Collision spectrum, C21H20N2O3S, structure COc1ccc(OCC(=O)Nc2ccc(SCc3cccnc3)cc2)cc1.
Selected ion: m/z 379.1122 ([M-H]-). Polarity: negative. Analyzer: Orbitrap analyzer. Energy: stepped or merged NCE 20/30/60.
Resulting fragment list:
strong (>30%): 150.0012 [C7H4NOS-] 287.0614
medium (5-30%): 122.0064 [C6H4NS-] 379.1116 [C21H19N2O3S-]
weak (<5%): 229.0560 [C13H11NOS-]
